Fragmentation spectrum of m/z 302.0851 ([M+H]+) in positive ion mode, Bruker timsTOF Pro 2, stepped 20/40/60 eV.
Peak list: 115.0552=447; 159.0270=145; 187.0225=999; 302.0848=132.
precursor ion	C16H16NO3S+
formula	C16H15NO3S
groups	carboxylic acid, amide, benzene ring, pyrrolidine, thiophene
smiles	O=C(O)C1CCN(C(=O)c2sccc2-c2ccccc2)C1
